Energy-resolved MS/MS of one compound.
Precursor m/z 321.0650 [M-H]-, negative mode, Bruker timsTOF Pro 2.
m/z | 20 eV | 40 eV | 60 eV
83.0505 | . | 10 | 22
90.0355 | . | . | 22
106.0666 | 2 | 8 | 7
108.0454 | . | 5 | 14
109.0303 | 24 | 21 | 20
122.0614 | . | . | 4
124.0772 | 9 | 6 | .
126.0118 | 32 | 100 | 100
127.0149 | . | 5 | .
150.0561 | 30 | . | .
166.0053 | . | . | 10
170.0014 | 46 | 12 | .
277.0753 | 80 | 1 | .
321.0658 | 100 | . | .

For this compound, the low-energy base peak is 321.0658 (C15H14ClN2O4-) and the high-energy base peak is 126.0118 (C6H5ClN-).
1. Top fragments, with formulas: 277.0753 C14H14ClN2O2-, 170.0014 C7H5ClNO2-, 150.0561 C8H8NO2-, 126.0118 C6H5ClN-, 108.0454 C6H6NO-, 90.0355 C6H4N-
2. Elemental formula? C15H15ClN2O4
3. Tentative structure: Cc1noc(C)c1CCC(=O)Nc1cc(Cl)ccc1C(=O)O
